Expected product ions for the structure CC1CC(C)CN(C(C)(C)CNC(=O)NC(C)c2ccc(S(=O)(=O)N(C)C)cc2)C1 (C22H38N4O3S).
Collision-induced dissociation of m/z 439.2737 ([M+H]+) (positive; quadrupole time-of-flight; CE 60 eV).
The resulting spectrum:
72.0809 : 471 <C4H10N+>,
92.0167 : 36 <C2H6NOS+>,
97.1013 : 30 <C7H13+>,
103.0546 : 22 <C8H7+>,
105.0698 : 22 <C8H9+>,
114.1281 : 423 <C7H16N+>,
115.0869 : 85 <C5H11N2O+>,
120.0809 : 24 <C8H10N+>,
133.0888 : 73,
146.0967 : 21,
148.1127 : 999 <C10H14N+>
